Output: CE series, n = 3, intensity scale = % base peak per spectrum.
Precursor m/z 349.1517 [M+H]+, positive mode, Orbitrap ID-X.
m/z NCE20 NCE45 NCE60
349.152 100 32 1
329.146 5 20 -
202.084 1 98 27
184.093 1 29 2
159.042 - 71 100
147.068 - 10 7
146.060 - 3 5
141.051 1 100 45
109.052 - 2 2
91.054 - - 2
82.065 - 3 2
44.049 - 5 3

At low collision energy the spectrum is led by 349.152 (C19H20F3N2O+); at high energy, 159.042 (C8H6F3+) takes over.
- Which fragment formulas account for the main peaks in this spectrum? 329.146 C19H19F2N2O+, 202.084 C10H11F3N+, 184.093 C10H12F2N+, 159.042 C8H6F3+, 141.051 C8H7F2+
- Which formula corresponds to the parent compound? C19H19F3N2O
- What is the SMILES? O=c1cccc2n1CC1CC2CN(Cc2cccc(C(F)(F)F)c2)C1
